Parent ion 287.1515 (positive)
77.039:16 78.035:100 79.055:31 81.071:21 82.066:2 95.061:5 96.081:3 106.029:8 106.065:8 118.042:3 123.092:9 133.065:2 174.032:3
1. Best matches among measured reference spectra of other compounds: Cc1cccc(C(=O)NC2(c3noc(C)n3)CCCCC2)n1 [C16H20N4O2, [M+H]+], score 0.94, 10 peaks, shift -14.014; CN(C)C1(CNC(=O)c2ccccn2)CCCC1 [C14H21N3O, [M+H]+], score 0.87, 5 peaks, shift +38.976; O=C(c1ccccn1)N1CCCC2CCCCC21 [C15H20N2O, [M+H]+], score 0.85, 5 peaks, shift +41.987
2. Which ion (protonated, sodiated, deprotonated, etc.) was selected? [M+H]+
3. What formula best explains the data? C15H18N4O2
4. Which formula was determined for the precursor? C15H19N4O2+
5. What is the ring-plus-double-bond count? 9
6. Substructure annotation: amide, pyridine
7. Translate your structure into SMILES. Cc1nc(C2(NC(=O)c3ccccn3)CCCCC2)no1
8. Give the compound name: N-[1-(5-methyl-1,2,4-oxadiazol-3-yl)cyclohexyl]pyridine-2-carboxamide
9. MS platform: Bruker timsTOF Pro 2
10. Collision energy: 60 eV
